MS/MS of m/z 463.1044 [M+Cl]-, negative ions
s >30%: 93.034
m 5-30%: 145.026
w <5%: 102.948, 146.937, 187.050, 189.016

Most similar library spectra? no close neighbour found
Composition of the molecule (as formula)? C23H19F3N2O3
Determine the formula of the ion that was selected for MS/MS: C23H19ClF3N2O3-
Unsaturation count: 14
In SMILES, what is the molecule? O=C(NCCOc1ccccc1)c1ccccc1NC(=O)c1ccccc1C(F)(F)F
Which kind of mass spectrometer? Orbitrap ID-X
Energy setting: NCE 60
